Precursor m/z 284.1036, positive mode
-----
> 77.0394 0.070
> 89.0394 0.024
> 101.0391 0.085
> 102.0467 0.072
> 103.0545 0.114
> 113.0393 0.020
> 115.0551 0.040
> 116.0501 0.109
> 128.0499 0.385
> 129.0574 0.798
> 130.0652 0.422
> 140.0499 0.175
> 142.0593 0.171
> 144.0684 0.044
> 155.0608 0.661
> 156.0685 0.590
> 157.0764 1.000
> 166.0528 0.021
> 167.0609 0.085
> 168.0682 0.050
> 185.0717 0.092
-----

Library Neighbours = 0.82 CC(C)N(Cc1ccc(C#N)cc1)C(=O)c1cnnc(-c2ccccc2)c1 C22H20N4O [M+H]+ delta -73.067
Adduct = [M+H]+
Candidate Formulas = C15H13N3O3 (+2.2 ppm), C9H14N7O2P (+5.9 ppm), C10H13F4N3O2 (+6.8 ppm), C12H17N3O3S (-9.7 ppm), C9H18ClN3O5 (+10.0 ppm); 30 CHNOPSFCl formulas within 10 ppm
Formula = C15H13N3O3
Diagnostic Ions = 77.0394 = phenyl
Smiles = c1c(OCC(=O)Nc2cccc3cccnc23)noc1C
Name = 2-[(5-methyl-1,2-oxazol-3-yl)oxy]-N-(quinolin-8-yl)acetamide
Instrument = Bruker timsTOF Pro 2
Collision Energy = 60 eV
Ccs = 161.0
